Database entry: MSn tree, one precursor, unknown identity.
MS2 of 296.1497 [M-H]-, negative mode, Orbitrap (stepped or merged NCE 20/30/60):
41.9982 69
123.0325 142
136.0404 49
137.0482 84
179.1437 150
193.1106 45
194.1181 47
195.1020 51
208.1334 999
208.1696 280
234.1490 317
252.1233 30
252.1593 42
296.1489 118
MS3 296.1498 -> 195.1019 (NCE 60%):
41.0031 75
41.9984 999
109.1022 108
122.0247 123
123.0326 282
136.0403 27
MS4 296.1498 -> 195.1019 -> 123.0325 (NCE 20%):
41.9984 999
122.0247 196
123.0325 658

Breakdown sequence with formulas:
C15H22NO5- -(C4H7NO2)-> C11H15O3-
- Formula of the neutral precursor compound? C15H23NO5
- Translate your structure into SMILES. C(CCC)CCC1=C(C)C(=O)N(C(C(=O)O)C(C)O)C1=O
